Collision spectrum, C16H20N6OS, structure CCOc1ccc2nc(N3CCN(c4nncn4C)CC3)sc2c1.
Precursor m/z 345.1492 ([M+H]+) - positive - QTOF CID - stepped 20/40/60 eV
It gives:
# Peak m/z | RA
345.151 | 100
125.083 | 26
247.091 | 11
221.076 | 9
193.044 | 8
219.060 | 7
218.052 | 3
192.038 | 3
111.068 | 3
166.034 | 3
Collision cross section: 180.9
